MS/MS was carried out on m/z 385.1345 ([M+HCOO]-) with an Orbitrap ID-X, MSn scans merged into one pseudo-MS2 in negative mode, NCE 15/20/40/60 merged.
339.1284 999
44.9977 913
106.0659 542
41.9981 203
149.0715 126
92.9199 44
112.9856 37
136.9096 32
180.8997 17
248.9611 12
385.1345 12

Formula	C18H20N4OS
Fragments	339.1284 C18H19N4OS-, 106.0659 C7H8N-, 41.9981 CNO-
Groups	urea, benzene ring, thiophene, imidazole
Smiles	Cc1ccccc1NC(=O)NCCc1nc(-c2cccs2)cn1C
